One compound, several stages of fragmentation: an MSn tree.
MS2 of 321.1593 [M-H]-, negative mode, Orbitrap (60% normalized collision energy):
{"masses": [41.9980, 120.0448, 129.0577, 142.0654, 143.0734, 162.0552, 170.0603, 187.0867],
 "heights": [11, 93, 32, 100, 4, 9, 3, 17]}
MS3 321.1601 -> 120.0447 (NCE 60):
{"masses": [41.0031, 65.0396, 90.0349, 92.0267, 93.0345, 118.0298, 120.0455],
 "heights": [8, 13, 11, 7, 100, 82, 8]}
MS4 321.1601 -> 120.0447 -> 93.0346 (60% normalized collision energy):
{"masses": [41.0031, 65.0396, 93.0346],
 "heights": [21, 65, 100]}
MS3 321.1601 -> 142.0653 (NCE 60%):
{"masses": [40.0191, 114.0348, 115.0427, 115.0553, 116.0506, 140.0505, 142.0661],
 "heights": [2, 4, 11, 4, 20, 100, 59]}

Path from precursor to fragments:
C20H21N2O2- -(C13H15NO)-> C7H6NO- -(CHN)-> C6H5O-
C20H21N2O2- -(C10H13NO2)-> C10H8N-
1. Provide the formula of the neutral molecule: C20H22N2O2
2. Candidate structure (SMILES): CCOc1ccc(CNC(=O)CCc2cccc3[nH]ccc23)cc1
3. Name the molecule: N-[(4-ETHOXYPHENYL)METHYL]-3-(1H-INDOL-4-YL)PROPANAMIDE
